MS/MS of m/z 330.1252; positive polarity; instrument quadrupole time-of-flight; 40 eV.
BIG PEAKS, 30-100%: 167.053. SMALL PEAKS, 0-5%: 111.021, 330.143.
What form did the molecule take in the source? [M+Na]+. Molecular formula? C15H21N3O2S. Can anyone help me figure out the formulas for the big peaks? 167.053 C9H11OS+. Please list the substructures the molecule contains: amide; thiophene. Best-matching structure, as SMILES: CCCc1cc(C(=O)NC(C)(C)c2noc(C)n2)sc1C.
